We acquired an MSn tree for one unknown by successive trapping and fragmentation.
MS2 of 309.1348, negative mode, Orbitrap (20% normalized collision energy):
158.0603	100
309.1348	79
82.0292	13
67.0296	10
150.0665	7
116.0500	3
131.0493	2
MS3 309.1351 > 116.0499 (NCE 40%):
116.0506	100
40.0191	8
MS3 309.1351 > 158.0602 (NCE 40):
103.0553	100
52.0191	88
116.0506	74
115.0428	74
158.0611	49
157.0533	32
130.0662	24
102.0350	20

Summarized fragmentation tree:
C17H17N4O2- -(C9H11N3O2)-> C8H6N-
C17H17N4O2- -(C7H9N3O)-> C10H8NO-
Adduct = [M-H]-
Formula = C17H18N4O2
Name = N-[3-(1H-imidazol-1-yl)propyl]-5-methyl-3-phenyl-1,2-oxazole-4-carboxamide
Smiles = Cc1onc(-c2ccccc2)c1C(=O)NCCCn1ccnc1
